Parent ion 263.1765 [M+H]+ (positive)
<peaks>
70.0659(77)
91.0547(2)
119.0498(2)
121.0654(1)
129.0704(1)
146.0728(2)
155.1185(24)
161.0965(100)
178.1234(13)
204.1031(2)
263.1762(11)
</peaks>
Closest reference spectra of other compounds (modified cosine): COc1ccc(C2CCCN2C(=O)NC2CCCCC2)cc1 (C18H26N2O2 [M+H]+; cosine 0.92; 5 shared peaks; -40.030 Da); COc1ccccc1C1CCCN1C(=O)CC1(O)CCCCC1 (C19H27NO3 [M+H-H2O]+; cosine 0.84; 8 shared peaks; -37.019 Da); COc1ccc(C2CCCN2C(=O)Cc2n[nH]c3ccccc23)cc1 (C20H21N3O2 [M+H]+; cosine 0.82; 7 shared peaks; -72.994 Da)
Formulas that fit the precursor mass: C8H22N8S (+1.6 ppm), C14H27ClO2 (-2.8 ppm), C15H22N2O2 (+4.2 ppm), C10H23ClN6 (+7.4 ppm), C10H20F2N6 (-9.6 ppm); 8 CHNOPSFCl formulas within 10 ppm
Top-ranked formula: C15H22N2O2
Calculated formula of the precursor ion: C15H23N2O2+
Main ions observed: 161.0965 C11H13O+; 155.1185 C8H15N2O+; 70.0659 C4H8N+
Characteristic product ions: 70.0659 = pyrrolinium (proline/pyrrolidine immonium)
SMILES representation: CCCNC(=O)N1CCCC1c1ccc(OC)cc1
Instrument: Bruker timsTOF Pro 2
Collision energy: 20 eV
